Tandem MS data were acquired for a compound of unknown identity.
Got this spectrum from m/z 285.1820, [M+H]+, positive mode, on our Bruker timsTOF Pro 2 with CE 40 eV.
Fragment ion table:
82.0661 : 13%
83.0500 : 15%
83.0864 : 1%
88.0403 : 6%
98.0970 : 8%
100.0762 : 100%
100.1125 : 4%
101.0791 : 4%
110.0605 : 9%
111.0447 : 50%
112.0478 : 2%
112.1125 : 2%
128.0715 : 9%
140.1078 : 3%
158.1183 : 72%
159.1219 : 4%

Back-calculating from [M+H]+, 285.1820 - 1.0073 yields a neutral mass of 284.1747 Da.
Against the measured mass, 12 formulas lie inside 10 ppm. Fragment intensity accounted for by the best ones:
C14H24N2O4 +3.9 ppm, 90%
C12H21FN6O -4.8 ppm, 47%
C8H25N6O3P +7.6 ppm, 62%
C9H22F2N6O2 -8.8 ppm, 62%
Highest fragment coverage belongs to C14H24N2O4, which deviates by +3.9 ppm and has RDBE 4.
Proposed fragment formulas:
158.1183 C8H16NO2+, loss of C6H9NO2
111.0447 C6H7O2+, loss of C8H18N2O2
100.0762 C5H10NO+, loss of C9H15NO3
83.0500 C5H7O+, loss of C9H18N2O3
82.0661 C5H8N+, loss of C9H17NO4
Substructures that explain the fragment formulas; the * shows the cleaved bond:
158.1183 *OCC(=O)N1CCCCC1C
111.0447 *C(=O)CCCCC(*)=O
100.0762 *CCCCC(N)=O
82.0661 *C1CCCCN1*
Output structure CC1CCCCN1C(=O)COC(=O)CCCCC(N)=O, formula C14H24N2O4.
